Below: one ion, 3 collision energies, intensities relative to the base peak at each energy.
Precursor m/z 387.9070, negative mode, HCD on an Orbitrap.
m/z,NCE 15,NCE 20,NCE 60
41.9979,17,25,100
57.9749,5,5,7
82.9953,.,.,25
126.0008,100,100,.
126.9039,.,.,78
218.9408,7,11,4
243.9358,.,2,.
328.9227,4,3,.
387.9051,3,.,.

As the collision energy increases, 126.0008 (C5H4NOS-) gives way to 41.9979 (CNO-) as the dominant ion.
adduct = [M-H]-
fragments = 218.9408 C5H4IN2-; 126.0008 C5H4NOS-; 41.9979 CNO-
formula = C11H8IN3OS2
smiles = O=C(NC(=S)Nc1ccc(I)cn1)c1cccs1
